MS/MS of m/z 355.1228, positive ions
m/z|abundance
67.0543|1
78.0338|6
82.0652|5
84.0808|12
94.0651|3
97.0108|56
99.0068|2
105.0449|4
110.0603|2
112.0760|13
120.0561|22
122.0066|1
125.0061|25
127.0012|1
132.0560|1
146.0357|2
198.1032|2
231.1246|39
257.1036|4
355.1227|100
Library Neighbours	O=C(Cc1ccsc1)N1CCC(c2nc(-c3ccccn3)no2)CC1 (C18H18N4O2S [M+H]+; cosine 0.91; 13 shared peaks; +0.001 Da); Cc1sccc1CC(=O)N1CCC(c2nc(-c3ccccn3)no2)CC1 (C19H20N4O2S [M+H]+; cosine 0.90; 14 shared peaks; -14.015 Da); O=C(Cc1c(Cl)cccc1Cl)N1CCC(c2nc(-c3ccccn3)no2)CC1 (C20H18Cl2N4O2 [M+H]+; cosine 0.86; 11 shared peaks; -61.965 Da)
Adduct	[M+H]+
Formula	C18H18N4O2S
Fragments	231.1246 C12H15N4O+; 125.0061 C6H5OS+; 120.0561 C6H6N3+; 112.0760 C6H10NO+; 97.0108 C5H5S+; 84.0808 C5H10N+; 82.0652 C5H8N+; 78.0338 C5H4N+
Groups	amide; pyridine; piperidine; thiophene
Smiles	N1(C(=O)Cc2cccs2)CCC(c2nc(-c3ccccn3)no2)CC1
Instrument	Bruker timsTOF Pro 2
Collision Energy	stepped 20/40/60 eV
Ccs	169.6
